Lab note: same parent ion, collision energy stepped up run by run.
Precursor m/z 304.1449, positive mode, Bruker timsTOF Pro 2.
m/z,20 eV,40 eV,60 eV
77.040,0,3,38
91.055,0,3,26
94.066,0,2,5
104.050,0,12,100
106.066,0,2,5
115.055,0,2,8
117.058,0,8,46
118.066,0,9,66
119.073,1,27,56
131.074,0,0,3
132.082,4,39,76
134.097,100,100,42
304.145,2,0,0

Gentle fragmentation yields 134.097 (C9H12N+) as the main ion, while stronger fragmentation makes 104.050 (C7H6N+) the main ion.
{"adduct": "[M+H]+", "fragments": "134.097 C9H12N+, 132.082 C9H10N+, 119.073 C8H9N+, 118.066 C8H8N+, 117.058 C8H7N+, 104.050 C7H6N+, 91.055 C7H7+, 77.040 C6H5+", "formula": "C19H17N3O", "smiles": "CN(CCn1cc(C#N)c(=O)c2ccccc21)c1ccccc1", "name": "1-{2-[methyl(phenyl)amino]ethyl}-4-oxo-1,4-dihydroquinoline-3-carbonitrile"}
